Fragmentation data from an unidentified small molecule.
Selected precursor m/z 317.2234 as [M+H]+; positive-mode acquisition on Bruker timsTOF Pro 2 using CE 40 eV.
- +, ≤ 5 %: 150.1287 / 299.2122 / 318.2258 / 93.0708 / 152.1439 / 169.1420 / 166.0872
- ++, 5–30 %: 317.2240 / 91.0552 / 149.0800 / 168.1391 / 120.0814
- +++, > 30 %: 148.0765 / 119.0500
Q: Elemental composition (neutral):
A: C19H28N2O2
Q: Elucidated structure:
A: CNC(=O)c1cccc(CN2CCC3(CCC(O)CC3)CC2)c1
